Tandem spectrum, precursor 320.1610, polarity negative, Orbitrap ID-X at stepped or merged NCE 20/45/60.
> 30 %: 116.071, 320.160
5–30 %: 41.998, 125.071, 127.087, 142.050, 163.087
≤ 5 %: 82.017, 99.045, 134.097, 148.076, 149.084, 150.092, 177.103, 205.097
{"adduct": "[M-H]-", "neutral_mass": "321.1689", "candidate_formulas": "C11H24ClN7O2 (+0.9 ppm), C16H23N3O4 (-1.8 ppm), C11H23F4N3O3 (+2.2 ppm), C17H24FN3S (+2.4 ppm); 12 CHNOPSFCl formulas within 5 ppm", "formula": "C16H23N3O4", "precursor_ion": "C16H22N3O4-", "fragments": "163.087 C9H11N2O-; 142.050 C6H8NO3-; 116.071 C5H10NO2-; 41.998 CNO-", "diagnostic_ions": "41.998 = cyanate", "smiles": "CC(C)C(NC(=O)Cn1nc2c(cc1=O)CCCCC2)C(=O)O"}
